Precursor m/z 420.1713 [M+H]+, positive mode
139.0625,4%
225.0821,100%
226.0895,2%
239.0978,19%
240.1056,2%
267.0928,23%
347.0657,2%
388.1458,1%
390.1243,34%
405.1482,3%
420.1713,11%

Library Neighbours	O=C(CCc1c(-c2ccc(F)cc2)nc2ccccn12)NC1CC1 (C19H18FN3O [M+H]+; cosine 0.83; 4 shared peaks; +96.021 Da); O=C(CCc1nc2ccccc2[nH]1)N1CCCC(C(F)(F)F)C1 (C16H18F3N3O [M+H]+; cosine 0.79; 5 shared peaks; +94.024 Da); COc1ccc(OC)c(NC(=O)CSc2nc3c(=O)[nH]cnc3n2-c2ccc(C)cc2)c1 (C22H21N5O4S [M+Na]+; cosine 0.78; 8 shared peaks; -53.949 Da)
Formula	C24H22FN3O3
Groups	amide, methoxy, benzene ring, pyridine, imidazole, aryl fluoride
Smiles	C(=O)(CCc1c(-c2ccc(F)cc2)nc2ccccn12)Nc1cc(OC)ccc1OC
Name	N-(2,5-dimethoxyphenyl)-3-[2-(4-fluorophenyl)imidazo[1,2-a]pyridin-3-yl]propanamide
Instrument	Orbitrap ID-X
Collision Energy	NCE 45%
